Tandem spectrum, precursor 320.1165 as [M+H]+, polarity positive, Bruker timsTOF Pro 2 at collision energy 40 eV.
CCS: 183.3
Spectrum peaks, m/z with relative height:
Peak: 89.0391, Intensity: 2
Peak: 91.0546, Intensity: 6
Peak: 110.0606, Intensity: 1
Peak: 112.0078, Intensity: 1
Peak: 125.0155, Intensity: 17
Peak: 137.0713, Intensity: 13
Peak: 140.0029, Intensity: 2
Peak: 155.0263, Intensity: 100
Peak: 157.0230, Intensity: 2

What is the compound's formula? C16H18ClN3O2
Proposed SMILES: COc1ccc(Cl)c(Cn2cnc3c(c2=O)CCNCC3)c1
